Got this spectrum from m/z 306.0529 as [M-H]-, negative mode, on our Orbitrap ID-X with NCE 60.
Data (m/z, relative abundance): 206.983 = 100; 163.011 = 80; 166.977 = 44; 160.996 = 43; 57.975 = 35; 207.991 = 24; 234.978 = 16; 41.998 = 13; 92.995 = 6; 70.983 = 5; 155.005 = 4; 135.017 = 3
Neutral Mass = 307.0602
Formula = C11H12F3N3O2S
Diagnostic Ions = 41.998 = cyanate
Rdbe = 6
Groups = amide; thioether; pyrrolidine; pyrimidine; trifluoromethyl
Smiles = O=C(CSc1nc(=O)cc(C(F)(F)F)[nH]1)N1CCCC1
